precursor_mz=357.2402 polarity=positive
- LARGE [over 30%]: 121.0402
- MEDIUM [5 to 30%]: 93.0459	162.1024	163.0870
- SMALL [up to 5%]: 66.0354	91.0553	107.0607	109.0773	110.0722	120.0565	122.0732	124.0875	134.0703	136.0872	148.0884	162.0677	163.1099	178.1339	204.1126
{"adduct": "[M+H]+", "neutral_mass": "356.2325", "candidate_formulas": "C11H30ClFN10 (+0.5 ppm), C19H28N6O (+1.3 ppm), C15H34ClFN4O2 (-7.0 ppm); 28 CHNOPSFCl formulas within 10 ppm", "formula": "C19H28N6O", "precursor_ion": "C19H29N6O+", "smiles": "Cc1cc(N2CCCC(NC(=O)c3ccc(NC(C)C)nc3)C2)n(C)n1", "instrument": "Bruker timsTOF Pro 2", "collision_energy": "60 eV", "ccs": "190.8"}
